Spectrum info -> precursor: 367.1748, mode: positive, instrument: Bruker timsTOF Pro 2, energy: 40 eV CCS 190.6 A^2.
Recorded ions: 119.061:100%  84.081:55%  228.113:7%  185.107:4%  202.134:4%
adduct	[M+H]+
formula	C18H21F3N4O
rdbe	9
groups	urea; benzene ring; piperidine; imidazole; trifluoromethyl
smiles	O=C(NC1CC(C(F)(F)F)C1)N1CCCCC1c1nc2ccccc2[nH]1
